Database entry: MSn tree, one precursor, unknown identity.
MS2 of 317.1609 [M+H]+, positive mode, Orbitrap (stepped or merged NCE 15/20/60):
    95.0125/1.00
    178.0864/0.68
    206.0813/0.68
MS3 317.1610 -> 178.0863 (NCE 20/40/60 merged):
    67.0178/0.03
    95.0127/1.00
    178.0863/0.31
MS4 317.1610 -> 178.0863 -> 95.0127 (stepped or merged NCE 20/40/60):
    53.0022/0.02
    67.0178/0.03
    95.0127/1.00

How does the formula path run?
C16H21N4O3+ -(C6H9N3O)-> C10H12NO2+ -(C5H9N)-> C5H3O2+
Formula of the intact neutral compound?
C16H20N4O3
Give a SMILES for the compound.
n1ccc(CNC(=O)C2CCCCN2C(=O)c2ccco2)n1C
